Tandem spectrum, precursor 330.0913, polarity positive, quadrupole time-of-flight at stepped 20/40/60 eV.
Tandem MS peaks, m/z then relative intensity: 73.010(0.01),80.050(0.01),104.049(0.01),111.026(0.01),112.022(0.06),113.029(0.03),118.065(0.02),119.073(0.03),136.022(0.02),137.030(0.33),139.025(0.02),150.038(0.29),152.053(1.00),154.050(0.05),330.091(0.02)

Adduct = [M+H]+
Fragments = 152.053 C8H10NS+; 150.038 C8H8NS+; 137.030 C7H7NS+
Formula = C16H15N3O3S
Groups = amide, furan, thiazole
Smiles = Cc1csc(C(NC(=O)c2cc(-c3ccco3)on2)C2CC2)n1
Name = N-[cyclopropyl(4-methyl-1,3-thiazol-2-yl)methyl]-5-(furan-2-yl)-1,2-oxazole-3-carboxamide
